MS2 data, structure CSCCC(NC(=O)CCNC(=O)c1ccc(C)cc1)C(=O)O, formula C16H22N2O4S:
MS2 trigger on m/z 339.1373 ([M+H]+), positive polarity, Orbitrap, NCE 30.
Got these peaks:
119.049 : 1.00 = C8H7O+;
148.075 : 0.08 = C9H10NO+;
190.086 : 0.67 = C11H12NO2+
